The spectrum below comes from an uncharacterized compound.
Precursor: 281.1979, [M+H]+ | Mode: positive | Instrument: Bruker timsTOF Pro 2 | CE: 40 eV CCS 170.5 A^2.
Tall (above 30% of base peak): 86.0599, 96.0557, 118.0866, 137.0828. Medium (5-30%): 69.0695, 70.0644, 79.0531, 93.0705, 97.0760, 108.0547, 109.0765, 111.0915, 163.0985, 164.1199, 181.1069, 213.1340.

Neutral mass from [M+H]+: 281.1979 - 1.0073 = 280.1906 Da.
Q: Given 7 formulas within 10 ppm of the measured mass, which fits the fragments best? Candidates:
C11H25FN4O3 -1.6 ppm, 31%
C14H24N4O2 +2.5 ppm, 88%
C12H29N2O3P -3.4 ppm, 31%
C11H28N4O2S -9.5 ppm, 29%
The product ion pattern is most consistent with C14H24N4O2 (mass error +2.5 ppm, RDBE 5).
Interpreting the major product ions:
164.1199 C9H14N3+, loss of C5H11NO2
163.0985 C8H11N4+, loss of C6H14O2
137.0828 C6H9N4+, loss of C8H16O2
118.0866 C5H12NO2+, loss of C9H13N3
96.0557 C4H6N3+, loss of C10H19NO2
86.0599 C4H8NO+, loss of C10H17N3O
69.0695 C5H9+, loss of C9H16N4O2
Verdict: COCC(O)CN1CCc2nnn(C3CC(C)C3)c2C1 (formula C14H24N4O2).
